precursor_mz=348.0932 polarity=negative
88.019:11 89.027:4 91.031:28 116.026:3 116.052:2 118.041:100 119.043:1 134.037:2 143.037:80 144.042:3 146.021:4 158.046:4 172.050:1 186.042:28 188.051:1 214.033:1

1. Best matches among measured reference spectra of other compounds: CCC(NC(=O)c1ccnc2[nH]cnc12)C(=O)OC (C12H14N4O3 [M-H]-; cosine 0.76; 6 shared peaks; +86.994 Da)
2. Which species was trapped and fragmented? [M-H]-
3. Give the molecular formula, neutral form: C18H15N5OS
4. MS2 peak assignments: 143.037 C7H3N4-, 118.041 C6H4N3-
5. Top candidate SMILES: Cc1sc(NC(=O)c2ccc3nncn3c2)nc1Cc1ccccc1
6. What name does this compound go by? N-(4-benzyl-5-methyl-1,3-thiazol-2-yl)-[1,2,4]triazolo[4,3-a]pyridine-6-carboxamide
7. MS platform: Bruker timsTOF Pro 2
8. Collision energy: 60 eV
9. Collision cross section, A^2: 190.3
